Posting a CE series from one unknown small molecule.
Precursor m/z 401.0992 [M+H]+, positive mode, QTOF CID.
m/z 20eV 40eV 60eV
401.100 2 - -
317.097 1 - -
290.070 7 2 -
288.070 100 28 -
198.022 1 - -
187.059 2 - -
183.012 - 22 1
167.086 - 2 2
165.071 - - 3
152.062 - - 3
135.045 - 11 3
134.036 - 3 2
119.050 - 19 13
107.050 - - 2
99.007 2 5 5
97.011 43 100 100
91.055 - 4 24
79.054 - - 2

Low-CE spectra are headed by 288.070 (C15H14NO3S+); high-CE spectra are headed by 97.011 (C5H5S+).
fragments	288.070 C15H14NO3S+; 183.012 C8H7O3S+; 119.050 C8H7O+; 97.011 C5H5S+; 91.055 C7H7+
formula	C20H20N2O3S2
smiles	Cc1ccc(S(=O)(=O)NCc2ccccc2)cc1C(=O)NCc1cccs1
name	5-(benzylsulfamoyl)-2-methyl-N-[(thiophen-2-yl)methyl]benzamide
